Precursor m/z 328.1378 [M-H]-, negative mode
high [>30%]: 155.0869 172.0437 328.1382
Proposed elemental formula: C19H23NO2S
Which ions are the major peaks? 172.0437 C7H10NO2S-, 155.0869 C12H11-
The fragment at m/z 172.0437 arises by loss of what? C12H12
Write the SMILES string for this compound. CC(C(=O)NCC1(O)CCSCC1)c1ccc2ccccc2c1
Instrument: Bruker timsTOF Pro 2
Energy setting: stepped 20/40/60 eV
Collision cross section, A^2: 184.3
